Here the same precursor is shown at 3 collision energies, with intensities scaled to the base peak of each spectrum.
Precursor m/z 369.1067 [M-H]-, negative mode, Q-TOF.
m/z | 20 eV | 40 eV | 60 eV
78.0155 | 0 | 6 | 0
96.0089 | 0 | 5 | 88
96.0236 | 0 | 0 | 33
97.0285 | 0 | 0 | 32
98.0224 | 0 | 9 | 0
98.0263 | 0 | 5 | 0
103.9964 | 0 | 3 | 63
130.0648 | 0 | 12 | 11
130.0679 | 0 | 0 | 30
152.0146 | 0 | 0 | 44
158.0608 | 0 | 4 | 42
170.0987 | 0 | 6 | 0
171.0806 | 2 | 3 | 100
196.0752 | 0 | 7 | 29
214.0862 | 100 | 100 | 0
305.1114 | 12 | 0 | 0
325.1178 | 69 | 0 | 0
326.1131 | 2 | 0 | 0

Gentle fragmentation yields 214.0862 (C13H12NO2-) as the main ion, while stronger fragmentation makes 171.0806 (C12H11O-) the main ion.
fragments	325.1178 C16H16F3N2O2-, 214.0862 C13H12NO2-, 196.0752 C13H10NO-, 171.0806 C12H11O-, 158.0608 C10H8NO-, 130.0679 C6H9FNO-, 130.0648 C9H8N-, 97.0285 C5H5O2-
formula	C17H17F3N2O4
smiles	O=C(O)C1CN(C(=O)C2CC(=O)N(CC(F)(F)F)C2)Cc2ccccc21
